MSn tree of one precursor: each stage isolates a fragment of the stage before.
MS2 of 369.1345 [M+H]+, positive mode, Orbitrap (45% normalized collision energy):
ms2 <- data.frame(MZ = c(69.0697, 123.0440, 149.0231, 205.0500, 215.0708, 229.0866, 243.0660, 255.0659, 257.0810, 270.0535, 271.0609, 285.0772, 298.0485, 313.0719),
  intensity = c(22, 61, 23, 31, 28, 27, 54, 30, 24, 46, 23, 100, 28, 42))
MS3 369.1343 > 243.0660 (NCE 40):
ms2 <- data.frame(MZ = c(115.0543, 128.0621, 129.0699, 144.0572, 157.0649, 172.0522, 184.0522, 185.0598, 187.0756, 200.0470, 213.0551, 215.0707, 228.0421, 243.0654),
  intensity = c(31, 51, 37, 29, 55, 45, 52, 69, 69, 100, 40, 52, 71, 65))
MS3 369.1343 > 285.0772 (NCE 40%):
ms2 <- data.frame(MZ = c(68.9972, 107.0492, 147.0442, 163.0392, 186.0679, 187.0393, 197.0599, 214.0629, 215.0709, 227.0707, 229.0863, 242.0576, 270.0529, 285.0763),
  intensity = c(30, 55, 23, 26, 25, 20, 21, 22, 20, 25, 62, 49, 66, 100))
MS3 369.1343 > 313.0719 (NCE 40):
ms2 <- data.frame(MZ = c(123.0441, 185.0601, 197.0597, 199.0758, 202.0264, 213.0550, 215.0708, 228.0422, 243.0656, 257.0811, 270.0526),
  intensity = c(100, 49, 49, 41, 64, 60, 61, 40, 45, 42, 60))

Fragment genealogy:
C21H21O6+ -(C7H10O2)-> C14H11O4+
C21H21O6+ -(C5H8O)-> C16H13O5+
C21H21O6+ -(C4H8)-> C17H13O6+
Give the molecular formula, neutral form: C21H20O6. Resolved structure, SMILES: COc1c(CC=C(C)C)c(O)cc2oc(=O)c(-c3ccc(O)cc3O)cc12. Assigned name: Glycycoumarin.
